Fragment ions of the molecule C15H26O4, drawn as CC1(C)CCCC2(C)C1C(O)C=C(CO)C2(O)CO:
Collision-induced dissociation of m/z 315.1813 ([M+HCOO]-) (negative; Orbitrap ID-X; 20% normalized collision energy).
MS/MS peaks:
peak 44.998 100; peak 269.175 43; peak 315.180 9
